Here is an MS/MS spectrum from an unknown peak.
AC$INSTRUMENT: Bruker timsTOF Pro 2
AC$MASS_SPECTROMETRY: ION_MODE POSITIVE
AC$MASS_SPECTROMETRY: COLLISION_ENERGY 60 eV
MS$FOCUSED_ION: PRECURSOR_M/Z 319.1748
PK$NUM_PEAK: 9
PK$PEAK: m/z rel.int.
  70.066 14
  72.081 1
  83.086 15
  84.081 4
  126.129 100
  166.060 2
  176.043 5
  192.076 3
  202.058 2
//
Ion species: [M+H]+
Composition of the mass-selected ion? C14H22F3N4O+
Assign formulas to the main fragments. 176.043 C6H5F3N3+, 126.129 C8H16N+, 84.081 C5H10N+, 83.086 C6H11+, 70.066 C4H8N+
Calculated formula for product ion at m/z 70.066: C4H8N+
Neutral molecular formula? C14H21F3N4O
Connectivity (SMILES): CC1CCC(C)N1C(C)C(=O)Nc1ccn(CC(F)(F)F)n1
